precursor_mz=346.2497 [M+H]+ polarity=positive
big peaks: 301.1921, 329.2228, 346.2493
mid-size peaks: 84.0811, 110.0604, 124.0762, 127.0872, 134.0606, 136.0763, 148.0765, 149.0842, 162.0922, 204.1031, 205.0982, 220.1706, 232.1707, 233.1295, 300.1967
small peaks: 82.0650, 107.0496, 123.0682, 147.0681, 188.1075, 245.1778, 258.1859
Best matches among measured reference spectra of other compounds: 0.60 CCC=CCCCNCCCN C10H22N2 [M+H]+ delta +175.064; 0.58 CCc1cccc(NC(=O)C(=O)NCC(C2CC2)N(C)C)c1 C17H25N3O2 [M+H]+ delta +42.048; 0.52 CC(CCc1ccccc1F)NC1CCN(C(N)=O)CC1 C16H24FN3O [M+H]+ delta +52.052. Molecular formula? C20H31N3O2. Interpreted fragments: 329.2228 C20H29N2O2+; 301.1921 C18H25N2O2+; 300.1967 C19H26NO2+; 205.0982 C11H13N2O2+; 127.0872 C6H11N2O+. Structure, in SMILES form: Cc1ccc(NC2CCN(C(N)=O)CC2)cc1OCC1CCCCC1. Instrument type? Bruker timsTOF Pro 2. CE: stepped 20/40/60 eV. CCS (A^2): 194.1.
